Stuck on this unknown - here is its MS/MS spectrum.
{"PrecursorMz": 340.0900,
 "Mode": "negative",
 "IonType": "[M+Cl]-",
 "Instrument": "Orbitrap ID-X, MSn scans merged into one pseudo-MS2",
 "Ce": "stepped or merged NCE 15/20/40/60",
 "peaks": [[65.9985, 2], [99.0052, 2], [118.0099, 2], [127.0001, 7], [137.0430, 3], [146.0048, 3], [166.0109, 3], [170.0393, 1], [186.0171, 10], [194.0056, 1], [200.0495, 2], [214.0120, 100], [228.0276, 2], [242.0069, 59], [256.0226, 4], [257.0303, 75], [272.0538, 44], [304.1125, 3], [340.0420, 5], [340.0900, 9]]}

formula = C15H19N3O2S
rdbe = 8
smiles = CNC(=O)Cn1c(CO)cnc1SCc1ccccc1C
